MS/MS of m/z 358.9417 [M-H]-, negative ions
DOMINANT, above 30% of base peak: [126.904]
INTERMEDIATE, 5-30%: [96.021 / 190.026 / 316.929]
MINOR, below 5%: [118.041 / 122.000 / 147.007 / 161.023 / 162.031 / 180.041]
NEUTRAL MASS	359.9495
FORMULA	C12H9IO5
FRAGMENTS	316.929 C10H6IO4-, 190.026 C10H6O4-, 126.904 I-
NAME	7-hydroxy-8-iodo-2-methyl-4-oxo-4H-chromen-5-yl acetate
SMILES	CC(=O)Oc1cc(O)c(I)c2oc(C)cc(=O)c12
INSTRUMENT	Orbitrap ID-X
COLLISION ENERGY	NCE 60%
